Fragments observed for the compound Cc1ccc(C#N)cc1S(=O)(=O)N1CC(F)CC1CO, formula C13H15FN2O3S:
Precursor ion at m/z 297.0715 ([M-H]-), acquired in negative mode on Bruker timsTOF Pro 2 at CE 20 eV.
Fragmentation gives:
116.0509	14 (C8H6N-)
132.0462	100
180.0132	52 (C5H7FNO3S-)
Ion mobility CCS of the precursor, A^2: 158.9
